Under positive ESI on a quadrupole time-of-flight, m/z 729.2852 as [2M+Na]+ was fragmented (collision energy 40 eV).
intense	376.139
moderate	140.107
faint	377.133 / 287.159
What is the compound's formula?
C16H18F3N5O
Anyone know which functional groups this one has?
tertiary amine, benzene ring, piperidine, trifluoromethyl
What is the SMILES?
FC(F)(F)c1ccc(-n2nnnc2CN2CCCC3COCC32)cc1
